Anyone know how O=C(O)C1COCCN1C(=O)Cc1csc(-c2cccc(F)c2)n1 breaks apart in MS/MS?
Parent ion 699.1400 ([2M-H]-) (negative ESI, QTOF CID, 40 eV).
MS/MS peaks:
Big peaks, >30% | 305.077 [C15H14FN2O2S-] 349.066 [C16H14FN2O4S-]
Mid-size peaks, 5-30% | 184.045 192.029 [C10H7FNS-] 218.008 [C11H5FNOS-] 236.019
